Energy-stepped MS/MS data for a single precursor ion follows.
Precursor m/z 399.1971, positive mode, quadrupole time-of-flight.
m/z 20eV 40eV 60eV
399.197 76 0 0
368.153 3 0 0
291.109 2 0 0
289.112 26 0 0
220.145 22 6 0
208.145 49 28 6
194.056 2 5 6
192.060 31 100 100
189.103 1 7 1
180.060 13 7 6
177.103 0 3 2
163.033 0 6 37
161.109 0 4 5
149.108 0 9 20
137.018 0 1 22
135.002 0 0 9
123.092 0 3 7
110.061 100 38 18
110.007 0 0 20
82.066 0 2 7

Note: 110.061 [C6H8NO+] is the top peak at low CE, replaced by 192.060 [C9H10N3S+] once the energy is high.
- What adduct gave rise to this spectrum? [M+H]+
- Assign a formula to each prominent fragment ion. 289.112 C14H17N4OS+; 220.145 C12H18N3O+; 208.145 C11H18N3O+; 192.060 C9H10N3S+; 180.060 C8H10N3S+; 163.033 C8H7N2S+; 149.108 C9H13N2+; 137.018 C6H5N2S+
- MolecularFormula: C20H26N6OS
- Propose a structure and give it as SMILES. CCc1nc(NCC2CC(=O)N(C)C2c2c(C)nn(C)c2C)c2ccsc2n1
